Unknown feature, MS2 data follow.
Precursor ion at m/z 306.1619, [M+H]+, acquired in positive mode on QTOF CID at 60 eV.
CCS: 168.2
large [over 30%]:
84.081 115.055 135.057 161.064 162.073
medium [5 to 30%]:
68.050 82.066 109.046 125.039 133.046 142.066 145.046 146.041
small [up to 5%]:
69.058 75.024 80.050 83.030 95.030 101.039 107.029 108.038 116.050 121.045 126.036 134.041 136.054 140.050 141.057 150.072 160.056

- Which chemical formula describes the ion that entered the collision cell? C16H21FN3O2+
- Which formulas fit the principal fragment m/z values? 162.073 C10H9FN+, 161.064 C10H8FN+, 145.046 C10H6F+, 133.046 C9H6F+, 84.081 C5H10N+
- Composition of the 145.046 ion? C10H6F+
- Can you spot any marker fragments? 109.046 = fluorobenzyl
- Formula: C16H20FN3O2
- Detected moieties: alcohol; urea; benzene ring; indole; pyrrolidine; aryl fluoride
- Can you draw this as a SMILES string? CC1(O)CCN(C(=O)NCCc2c[nH]c3cc(F)ccc23)C1
